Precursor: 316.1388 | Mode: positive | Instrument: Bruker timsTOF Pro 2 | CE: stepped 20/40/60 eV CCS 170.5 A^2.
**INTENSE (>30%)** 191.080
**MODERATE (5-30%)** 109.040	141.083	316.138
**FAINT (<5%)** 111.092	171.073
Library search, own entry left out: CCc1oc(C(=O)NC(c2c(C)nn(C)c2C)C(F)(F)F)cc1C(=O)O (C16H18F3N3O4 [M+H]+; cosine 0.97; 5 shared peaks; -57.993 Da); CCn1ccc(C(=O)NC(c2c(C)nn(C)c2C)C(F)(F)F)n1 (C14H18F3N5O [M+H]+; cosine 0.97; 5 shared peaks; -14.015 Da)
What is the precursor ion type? [M+H]+
Formulas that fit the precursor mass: C8H22FN7OS2 (+1.3 ppm), C13H16F3N5O (+2.6 ppm), C15H22FNO3S (+3.4 ppm), C16H15F2N5 (+6.3 ppm), C12H20F3NO5 (+6.9 ppm); 35 CHNOPSFCl formulas within 10 ppm
Candidate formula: C13H16F3N5O
Calc. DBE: 7
2D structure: Cc1cc(C(=O)NC(c2c(C)nn(C)c2C)C(F)(F)F)[nH]n1
